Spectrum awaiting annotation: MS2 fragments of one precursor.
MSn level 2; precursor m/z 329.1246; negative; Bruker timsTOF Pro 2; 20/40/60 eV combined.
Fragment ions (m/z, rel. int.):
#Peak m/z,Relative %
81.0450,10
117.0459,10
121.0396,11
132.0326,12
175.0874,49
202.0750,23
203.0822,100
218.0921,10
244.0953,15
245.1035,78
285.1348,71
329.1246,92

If [M-H]- is correct, the neutral compound is 329.1246 + 1.0073 = 330.1319 Da.
Taking C16H18N4O4 from the 56 candidates at 10 ppm (-2.8 ppm error, RDBE 10).
Breaking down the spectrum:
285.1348 C15H17N4O2-, loss of carbon dioxide (CO2)
245.1035 C12H13N4O2-, loss of C4H4O2
203.0822 C11H11N2O2-, loss of C5H6N2O2
202.0750 C11H10N2O2-, loss of C5H7N2O2
175.0874 C10H11N2O-, loss of C6H6N2O3
Fragments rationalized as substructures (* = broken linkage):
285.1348 *c1cncc(C(=O)NC(c2nc(C3CC3)no2)C(C)C)c1
245.1035 *c1cncc(C(=O)NC(c2nc(*)no2)C(C)C)c1
203.0822 *C(=O)c1cncc(C(=O)NC(*)C(C)C)c1
202.0750 *C(=O)c1cncc(C(=O)NC(*)C(C)C)c1
The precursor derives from 5-{[1-(3-cyclopropyl-1,2,4-oxadiazol-5-yl)-2-methylpropyl]carbamoyl}pyridine-3-carboxylic acid (C16H18N4O4), SMILES CC(C)C(NC(=O)c1cncc(C(=O)O)c1)c1nc(C2CC2)no1.
